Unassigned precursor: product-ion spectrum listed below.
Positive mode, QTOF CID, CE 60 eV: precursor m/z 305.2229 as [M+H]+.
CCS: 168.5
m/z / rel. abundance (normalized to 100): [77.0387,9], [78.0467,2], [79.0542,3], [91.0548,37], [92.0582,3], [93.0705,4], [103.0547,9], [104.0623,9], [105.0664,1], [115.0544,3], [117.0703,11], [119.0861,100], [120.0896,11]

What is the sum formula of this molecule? C18H28N2O2
Which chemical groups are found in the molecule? carboxylic acid; tertiary amine; benzene ring; piperidine
Putative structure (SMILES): CCN(CC(=O)O)C1CCN(Cc2c(C)cccc2C)CC1
Q: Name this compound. 2-({1-[(2,6-dimethylphenyl)methyl]piperidin-4-yl}(ethyl)amino)acetic acid
